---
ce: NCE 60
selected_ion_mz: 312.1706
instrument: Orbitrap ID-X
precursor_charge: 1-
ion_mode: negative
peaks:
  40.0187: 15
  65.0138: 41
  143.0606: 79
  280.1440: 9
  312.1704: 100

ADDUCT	[M-H]-
NEUTRAL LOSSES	CH4O (methanol) to 280.1440
FORMULA	C18H23N3O2
SMILES	COCCC1CCN(C(=O)c2cc(-c3ccccc3)n[nH]2)CC1
NAME	4-(2-METHOXYETHYL)-1-(3-PHENYL-1H-PYRAZOLE-5-CARBONYL)PIPERIDINE
